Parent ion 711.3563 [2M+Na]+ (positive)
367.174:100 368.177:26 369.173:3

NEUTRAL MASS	344.1848
FORMULA	C18H24N4O3
PRECURSOR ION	C36H48N8NaO6+
FRAGMENTS	367.174 C18H24N4NaO3+
INSTRUMENT	Bruker timsTOF Pro 2
COLLISION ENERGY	20/40/60 eV combined
CCS	250.4
